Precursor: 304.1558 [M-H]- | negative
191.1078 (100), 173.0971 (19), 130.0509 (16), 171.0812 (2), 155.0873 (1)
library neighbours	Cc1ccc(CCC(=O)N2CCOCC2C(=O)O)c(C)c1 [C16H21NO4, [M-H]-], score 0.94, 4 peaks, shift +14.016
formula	C17H23NO4
smiles	O1CCN(C(=O)CCCCc2ccc(C)cc2)C(C(=O)O)C1
instrument	Bruker timsTOF Pro 2
collision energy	40 eV
ccs	178.6
